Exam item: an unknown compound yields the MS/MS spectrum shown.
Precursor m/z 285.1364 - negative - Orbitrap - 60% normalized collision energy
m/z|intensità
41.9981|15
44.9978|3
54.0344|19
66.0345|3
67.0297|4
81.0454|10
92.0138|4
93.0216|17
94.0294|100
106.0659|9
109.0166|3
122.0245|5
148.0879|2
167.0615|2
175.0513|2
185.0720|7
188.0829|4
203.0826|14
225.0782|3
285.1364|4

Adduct [M-H]- -> M = 285.1364 + 1.0073 = 286.1437 Da
Filtering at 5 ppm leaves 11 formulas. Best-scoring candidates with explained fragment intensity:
C12H19FN4O3 -1.5 ppm, 62%
C15H18N4O2 +2.4 ppm, 74%
C13H23N2O3P -3.3 ppm, 59%
C14H23ClN2O2 -3.9 ppm, 59%
Formula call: C15H18N4O2 | +2.4 ppm | RDBE 9
The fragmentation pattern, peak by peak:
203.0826 C11H11N2O2-, loss of C4H6N2
185.0720 C11H9N2O-, loss of C4H8N2O
122.0245 C6H4NO2-, loss of C9H13N3
106.0659 C7H8N-, loss of C8H9N3O2
94.0294 C5H4NO-, loss of C10H13N3O
81.0454 C4H5N2-, loss of C11H12N2O2
67.0297 C3H3N2-, loss of C12H14N2O2
54.0344 C3H4N-, loss of C12H13N3O2
41.9981 CNO-, loss of C14H17N3O; cyanate
Candidate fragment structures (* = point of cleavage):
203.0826 *C1CCCCN1C(=O)c1ccc[nH]c1=O
122.0245 *C(=O)c1ccc[nH]c1=O
94.0294 *c1ccc[nH]c1=O
81.0454 *c1ccnn1C
Hence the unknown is Cn1nccc1C1CCCCN1C(=O)c1ccc[nH]c1=O, corresponding to C15H18N4O2.
